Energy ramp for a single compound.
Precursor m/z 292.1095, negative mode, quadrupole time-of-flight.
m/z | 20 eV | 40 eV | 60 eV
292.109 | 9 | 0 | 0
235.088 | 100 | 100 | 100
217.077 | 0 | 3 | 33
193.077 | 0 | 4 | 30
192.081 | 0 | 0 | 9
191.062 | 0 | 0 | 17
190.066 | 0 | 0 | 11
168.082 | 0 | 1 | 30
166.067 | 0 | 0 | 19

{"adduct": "[M-H]-", "formula": "C17H15N3O2", "smiles": "CNC(=O)Cc1nc2ccc(-c3ccccc3)cc2c(=O)[nH]1"}
